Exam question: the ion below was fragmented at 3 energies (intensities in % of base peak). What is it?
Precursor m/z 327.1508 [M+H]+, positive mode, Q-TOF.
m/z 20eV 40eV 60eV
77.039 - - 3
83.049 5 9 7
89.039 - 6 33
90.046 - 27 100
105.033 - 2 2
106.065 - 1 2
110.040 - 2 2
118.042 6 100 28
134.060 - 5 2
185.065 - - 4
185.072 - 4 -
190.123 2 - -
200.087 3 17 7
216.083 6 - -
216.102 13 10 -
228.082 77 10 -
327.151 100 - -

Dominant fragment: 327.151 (C19H20FN2O2+) at low energy, 90.046 (C7H6+) at high energy.
Assigned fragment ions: 228.082 C14H11FNO+; 216.102 C13H14NO2+; 200.087 C13H11FN+; 118.042 C8H6O+; 90.046 C7H6+; 89.039 C7H5+
Formula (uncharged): C19H19FN2O2
Structure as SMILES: CC1CC1C(=O)NCc1ccc(C(=O)Nc2ccc(F)cc2)cc1
